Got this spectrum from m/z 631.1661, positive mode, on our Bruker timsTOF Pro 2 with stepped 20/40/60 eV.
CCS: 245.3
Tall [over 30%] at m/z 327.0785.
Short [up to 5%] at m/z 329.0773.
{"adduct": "[2M+Na]+", "formula": "C15H16N2O3S"}
